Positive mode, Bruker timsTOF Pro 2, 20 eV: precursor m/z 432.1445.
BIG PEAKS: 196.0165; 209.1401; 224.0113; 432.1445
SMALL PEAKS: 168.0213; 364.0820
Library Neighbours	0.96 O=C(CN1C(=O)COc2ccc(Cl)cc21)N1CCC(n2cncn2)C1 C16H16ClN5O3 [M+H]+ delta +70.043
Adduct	[M+H]+
Formula	C20H22ClN5O4
Smiles	C1(NC(=O)Cn2cc(NC(=O)CN3C(=O)COc4ccc(Cl)cc43)cn2)CCCC1
Name	2-{4-[2-(6-chloro-3-oxo-3,4-dihydro-2H-1,4-benzoxazin-4-yl)acetamido]-1H-pyrazol-1-yl}-N-cyclopentylacetamide
